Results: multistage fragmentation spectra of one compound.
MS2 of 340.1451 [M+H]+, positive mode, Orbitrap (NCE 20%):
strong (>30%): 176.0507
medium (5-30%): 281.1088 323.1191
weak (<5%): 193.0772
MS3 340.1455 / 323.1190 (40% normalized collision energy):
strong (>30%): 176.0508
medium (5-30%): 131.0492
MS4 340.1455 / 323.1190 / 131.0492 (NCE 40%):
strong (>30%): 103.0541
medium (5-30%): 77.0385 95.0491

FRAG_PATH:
C19H19FN3O2+, minus H3N gives C19H16FN2O2+, minus C10H9FN2O gives C9H7O+
{"formula": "C19H18FN3O2", "smiles": "Cn1cc(C(=O)NC(CC(N)=O)c2ccccc2)c2cc(F)ccc21"}
